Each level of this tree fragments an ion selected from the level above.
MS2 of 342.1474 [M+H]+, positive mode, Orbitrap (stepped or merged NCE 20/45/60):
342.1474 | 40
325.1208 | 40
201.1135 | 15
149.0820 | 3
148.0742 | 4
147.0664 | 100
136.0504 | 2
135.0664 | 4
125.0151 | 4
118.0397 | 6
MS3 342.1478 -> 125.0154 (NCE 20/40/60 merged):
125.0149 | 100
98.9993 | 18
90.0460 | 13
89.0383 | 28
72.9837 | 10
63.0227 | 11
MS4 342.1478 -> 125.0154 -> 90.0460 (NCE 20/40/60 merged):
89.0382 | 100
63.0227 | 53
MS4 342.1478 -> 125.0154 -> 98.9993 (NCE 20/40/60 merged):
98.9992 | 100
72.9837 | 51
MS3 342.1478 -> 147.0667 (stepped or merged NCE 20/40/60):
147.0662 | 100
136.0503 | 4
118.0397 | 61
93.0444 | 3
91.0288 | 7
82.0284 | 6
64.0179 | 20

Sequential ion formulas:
C18H21ClN5+ -(C11H15N5)-> C7H6Cl+ -(Cl)-> C7H6+
C18H21ClN5+ -(C11H15N5)-> C7H6Cl+ -(C2H2)-> C5H4Cl+
C18H21ClN5+ -(C11H14ClN)-> C7H7N4+
formula: C18H20ClN5
smiles: NC1(Cc2ccc(Cl)cc2)CCN(c2ncnc3[nH]ccc23)CC1
